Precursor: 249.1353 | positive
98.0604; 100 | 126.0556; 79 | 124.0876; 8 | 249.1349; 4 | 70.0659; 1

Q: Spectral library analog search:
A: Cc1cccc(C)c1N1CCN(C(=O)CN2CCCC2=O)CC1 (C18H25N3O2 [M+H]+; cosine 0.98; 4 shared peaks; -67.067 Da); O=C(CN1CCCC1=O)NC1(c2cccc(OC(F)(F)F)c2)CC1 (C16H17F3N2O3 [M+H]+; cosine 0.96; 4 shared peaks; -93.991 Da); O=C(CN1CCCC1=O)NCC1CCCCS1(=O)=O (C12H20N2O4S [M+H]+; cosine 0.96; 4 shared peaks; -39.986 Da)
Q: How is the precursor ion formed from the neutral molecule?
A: [M+H]+
Q: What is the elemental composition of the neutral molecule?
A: C12H16N4O2
Q: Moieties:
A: amide, lactam, pyrazole
Q: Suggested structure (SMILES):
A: O=C1CCCN1CC(=O)N1CCCc2n[nH]cc21
Q: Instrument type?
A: Bruker timsTOF Pro 2
Q: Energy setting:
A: 20 eV
Q: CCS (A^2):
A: 156.7
